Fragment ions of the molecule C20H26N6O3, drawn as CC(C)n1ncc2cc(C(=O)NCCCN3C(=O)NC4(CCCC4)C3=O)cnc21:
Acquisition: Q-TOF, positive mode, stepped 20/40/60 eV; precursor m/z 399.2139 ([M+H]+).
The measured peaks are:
peak_mz: 399.215, 195.114, 188.083, 146.036, 118.040
Height: 51, 4, 100, 87, 24
Collision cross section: 206.6
